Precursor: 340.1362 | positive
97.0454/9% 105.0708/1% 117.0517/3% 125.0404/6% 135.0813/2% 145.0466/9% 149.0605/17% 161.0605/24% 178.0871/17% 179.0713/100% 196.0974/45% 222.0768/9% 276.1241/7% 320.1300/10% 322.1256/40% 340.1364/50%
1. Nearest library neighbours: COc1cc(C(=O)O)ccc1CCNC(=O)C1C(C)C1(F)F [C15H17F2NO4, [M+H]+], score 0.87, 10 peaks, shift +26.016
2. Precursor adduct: [M+H]+
3. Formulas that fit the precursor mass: C17H19F2NO4 (+2.1 ppm), C13H21N7S2 (-3.1 ppm), C11H21N3O9 (+3.4 ppm), C12H20ClF2N5O2 (+4.6 ppm), C23H17NO2 (+8.8 ppm); 53 CHNOPSFCl formulas within 10 ppm
4. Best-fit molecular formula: C17H19F2NO4
5. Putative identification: 4-[2-({1,1-difluorospiro[2.3]hexan-5-yl}formamido)ethyl]-3-methoxybenzoic acid
6. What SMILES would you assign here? COc1cc(C(=O)O)ccc1CCNC(=O)C1CC2(C1)CC2(F)F
7. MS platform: Bruker timsTOF Pro 2
8. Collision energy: 20 eV
9. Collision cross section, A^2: 179.3
